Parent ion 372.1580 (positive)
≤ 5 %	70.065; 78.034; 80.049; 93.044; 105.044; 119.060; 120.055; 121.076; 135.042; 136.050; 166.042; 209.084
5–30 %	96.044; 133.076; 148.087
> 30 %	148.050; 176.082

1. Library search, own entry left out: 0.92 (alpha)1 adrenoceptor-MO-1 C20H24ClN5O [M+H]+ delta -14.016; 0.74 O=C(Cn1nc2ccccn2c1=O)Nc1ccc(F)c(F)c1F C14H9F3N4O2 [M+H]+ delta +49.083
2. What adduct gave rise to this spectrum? [M+H]+
3. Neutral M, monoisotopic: 371.1513
4. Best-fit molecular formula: C19H22ClN5O
5. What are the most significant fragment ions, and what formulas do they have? 176.082 C9H10N3O+; 148.087 C8H10N3+; 148.050 C7H6N3O+
6. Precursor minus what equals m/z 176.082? C10H13ClN2
7. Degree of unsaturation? 11
8. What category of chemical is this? Piperazines
9. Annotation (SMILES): O=c1n(CCCN2CCN(c3cccc(Cl)c3)CC2)nc2ccccn12
10. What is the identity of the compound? trazodone
11. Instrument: Orbitrap ID-X
12. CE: NCE 60
